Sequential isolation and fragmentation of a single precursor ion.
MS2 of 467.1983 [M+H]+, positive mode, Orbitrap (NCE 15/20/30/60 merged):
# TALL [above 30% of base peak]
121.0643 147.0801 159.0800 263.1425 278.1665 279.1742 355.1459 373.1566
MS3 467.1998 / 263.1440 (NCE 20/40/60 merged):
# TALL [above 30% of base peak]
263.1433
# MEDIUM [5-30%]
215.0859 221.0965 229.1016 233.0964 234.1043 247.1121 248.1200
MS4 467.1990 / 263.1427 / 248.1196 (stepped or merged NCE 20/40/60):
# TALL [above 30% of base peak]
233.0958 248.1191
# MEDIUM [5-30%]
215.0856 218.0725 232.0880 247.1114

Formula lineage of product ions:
C25H33ClFO5+, minus C9H13ClO3 gives C16H20FO2+
What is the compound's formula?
C25H32ClFO5
Enter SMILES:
CCC(=O)OC1(C(=O)CCl)C(C)CC2C3CCC4=CC(=O)C=CC4(C)C3(F)C(O)CC21C
Best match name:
Clobetasol propionate
